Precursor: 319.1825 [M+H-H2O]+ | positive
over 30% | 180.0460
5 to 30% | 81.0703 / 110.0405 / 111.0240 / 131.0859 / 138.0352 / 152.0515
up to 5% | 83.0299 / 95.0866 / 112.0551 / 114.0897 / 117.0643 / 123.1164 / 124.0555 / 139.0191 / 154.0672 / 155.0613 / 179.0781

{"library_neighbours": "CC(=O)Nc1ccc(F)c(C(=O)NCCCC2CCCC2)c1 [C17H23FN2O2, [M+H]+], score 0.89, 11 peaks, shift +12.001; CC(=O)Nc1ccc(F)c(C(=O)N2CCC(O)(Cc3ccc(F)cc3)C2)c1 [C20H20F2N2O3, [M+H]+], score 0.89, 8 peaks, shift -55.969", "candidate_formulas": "C11H25FN8OS (+0.5 ppm), C18H25FN2O3 (+2.6 ppm), C8H23F3N8O3 (+3.8 ppm), C14H24N8S (+3.9 ppm); 33 CHNOPSFCl formulas within 10 ppm", "formula": "C18H25FN2O3", "precursor_ion": "C18H24FN2O2+", "fragments": "180.0460 C9H7FNO2+, 152.0515 C8H7FNO+, 138.0352 C7H5FNO+, 110.0405 C6H5FN+, 81.0703 C6H9+", "groups": "amide; alcohol; benzene ring; aryl fluoride", "smiles": "CC(=O)Nc1ccc(F)c(C(=O)NCC(C)(O)C2CCCCC2)c1", "instrument": "Bruker timsTOF Pro 2", "collision_energy": "40 eV", "ccs": "184.1"}
